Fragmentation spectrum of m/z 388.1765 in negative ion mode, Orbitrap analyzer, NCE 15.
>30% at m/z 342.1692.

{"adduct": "[M+HCOO]-", "formula": "C20H25NO4", "class": "Benzenoids > Phenol ethers > Anisoles", "smiles": "COc1ccc(C2(C#N)CCC(C(=O)O)CC2)cc1OC1CCCC1", "name": "Cilomilast"}
